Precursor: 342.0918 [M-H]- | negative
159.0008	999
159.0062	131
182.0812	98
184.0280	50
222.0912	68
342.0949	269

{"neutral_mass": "343.0987", "formula": "C16H19ClFNO4", "fragments": "182.0812 C9H12NO3-", "smiles": "COc1cc(F)c(C(=O)NC2CC(O)C23CCOCC3)c(Cl)c1", "instrument": "Bruker timsTOF Pro 2", "collision_energy": "20 eV", "ccs": "178.4"}
